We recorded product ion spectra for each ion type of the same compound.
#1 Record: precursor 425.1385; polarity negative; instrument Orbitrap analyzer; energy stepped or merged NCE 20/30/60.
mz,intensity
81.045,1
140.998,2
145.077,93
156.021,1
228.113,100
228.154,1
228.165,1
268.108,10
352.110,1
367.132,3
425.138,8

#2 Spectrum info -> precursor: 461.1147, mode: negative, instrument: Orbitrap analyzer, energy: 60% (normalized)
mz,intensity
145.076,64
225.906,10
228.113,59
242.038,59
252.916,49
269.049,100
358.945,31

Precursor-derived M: 426.1458 from 425.1385 as [M-H]-, 426.1453 from 461.1147 as [M+Cl]-.
1. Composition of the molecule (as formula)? C22H23ClN4O3
2. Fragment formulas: from the [M-H]- precursor, 367.132 C20H20ClN4O-, 268.108 C15H14N3O2-, 228.113 C13H14N3O-
3. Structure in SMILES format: COc1ccc(NC(=O)Cn2c(Nc3cc(C)cc(C)c3)nc(C)cc2=O)cc1Cl
